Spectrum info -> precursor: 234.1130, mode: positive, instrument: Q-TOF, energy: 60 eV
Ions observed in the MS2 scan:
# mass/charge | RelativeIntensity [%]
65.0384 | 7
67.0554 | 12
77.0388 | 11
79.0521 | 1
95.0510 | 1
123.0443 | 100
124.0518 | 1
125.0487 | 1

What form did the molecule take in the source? [M+H-H2O]+. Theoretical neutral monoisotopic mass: 251.1158. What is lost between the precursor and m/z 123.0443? C6H9NO. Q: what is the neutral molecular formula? C13H17NO4. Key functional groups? carboxylic acid; amide; pyrrolidine; furan. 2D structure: Cc1cc(C)c(C(=O)N2CCCC2CC(=O)O)o1.
